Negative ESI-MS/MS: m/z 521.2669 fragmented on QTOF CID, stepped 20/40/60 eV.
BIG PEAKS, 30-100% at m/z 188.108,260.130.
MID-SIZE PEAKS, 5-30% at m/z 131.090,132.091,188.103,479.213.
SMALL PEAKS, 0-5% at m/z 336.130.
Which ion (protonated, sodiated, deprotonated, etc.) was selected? [2M-H]-
Molecular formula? C15H19NO3
What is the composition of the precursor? C30H37N2O6-
Fragment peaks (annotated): 260.130 C15H18NO3-; 188.108 C12H14NO-
Propose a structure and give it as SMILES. C(=O)(N(C)CCC(=O)O)C1(c2ccccc2C)CC1
